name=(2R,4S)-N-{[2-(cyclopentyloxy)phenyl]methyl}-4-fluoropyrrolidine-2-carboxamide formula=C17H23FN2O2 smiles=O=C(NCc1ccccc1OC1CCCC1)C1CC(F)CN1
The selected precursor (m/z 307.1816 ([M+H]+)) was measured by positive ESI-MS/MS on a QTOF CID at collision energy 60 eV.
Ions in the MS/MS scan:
68.0506	0.12 = C4H6N+
77.0396	0.72
79.0553	0.35
88.0567	0.39 = C4H7FN+
107.0498	1.00
